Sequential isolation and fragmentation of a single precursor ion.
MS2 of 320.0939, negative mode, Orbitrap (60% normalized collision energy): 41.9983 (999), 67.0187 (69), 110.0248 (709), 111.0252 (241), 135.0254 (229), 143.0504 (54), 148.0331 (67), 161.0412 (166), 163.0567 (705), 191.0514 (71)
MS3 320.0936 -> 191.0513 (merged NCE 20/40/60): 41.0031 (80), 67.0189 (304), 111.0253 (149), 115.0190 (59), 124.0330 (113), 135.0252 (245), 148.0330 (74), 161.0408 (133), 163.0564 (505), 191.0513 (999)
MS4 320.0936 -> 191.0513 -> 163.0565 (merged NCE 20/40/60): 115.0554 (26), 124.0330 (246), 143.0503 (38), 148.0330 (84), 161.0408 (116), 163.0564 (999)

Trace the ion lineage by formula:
C16H15FNO5- -(C5H7NO3)-> C11H8FO2- -(CO)-> C10H8FO-
Question: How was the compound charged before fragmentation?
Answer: [M-H]-
Question: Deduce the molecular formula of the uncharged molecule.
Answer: C16H16FNO5
Question: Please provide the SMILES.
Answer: CC(CC(=O)O)NC(=O)c1ccc(COc2ccc(F)cc2)o1
